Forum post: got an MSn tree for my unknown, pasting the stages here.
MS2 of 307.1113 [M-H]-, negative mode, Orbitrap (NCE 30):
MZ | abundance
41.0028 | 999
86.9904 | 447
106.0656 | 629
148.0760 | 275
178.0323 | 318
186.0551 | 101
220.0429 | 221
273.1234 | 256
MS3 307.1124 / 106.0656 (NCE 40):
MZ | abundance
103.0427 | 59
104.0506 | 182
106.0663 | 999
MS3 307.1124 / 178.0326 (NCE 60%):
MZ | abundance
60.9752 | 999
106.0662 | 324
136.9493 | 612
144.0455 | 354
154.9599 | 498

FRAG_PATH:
C15H19N2O3S-, minus C8H11NO3S gives C7H8N-
C15H19N2O3S-, minus C6H11NO2 gives C9H8NOS-
formula	C15H20N2O3S
smiles	N(C(=O)CSCC(=O)N1CCOCC1)c1ccc(C)cc1
